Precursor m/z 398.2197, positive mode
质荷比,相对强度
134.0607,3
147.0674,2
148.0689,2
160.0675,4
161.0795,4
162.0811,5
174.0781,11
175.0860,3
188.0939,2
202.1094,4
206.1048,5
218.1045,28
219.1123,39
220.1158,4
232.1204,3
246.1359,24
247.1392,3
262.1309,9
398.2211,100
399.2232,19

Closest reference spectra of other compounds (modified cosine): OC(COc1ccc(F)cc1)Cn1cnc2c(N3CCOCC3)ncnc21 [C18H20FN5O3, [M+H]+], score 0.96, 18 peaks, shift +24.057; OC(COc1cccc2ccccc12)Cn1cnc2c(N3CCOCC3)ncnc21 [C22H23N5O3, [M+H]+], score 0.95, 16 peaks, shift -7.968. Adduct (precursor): [M+H]+. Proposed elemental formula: C21H27N5O3. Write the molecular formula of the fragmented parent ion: C21H28N5O3+. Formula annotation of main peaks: 246.1359 C12H16N5O+, 218.1045 C10H12N5O+, 174.0781 C8H8N5+. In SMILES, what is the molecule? Cc1c(C)ccc(C)c1OCC(O)Cn1cnc2c(N3CCOCC3)ncnc21. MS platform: Bruker timsTOF Pro 2. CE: 20/40/60 eV combined. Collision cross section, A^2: 200.9.
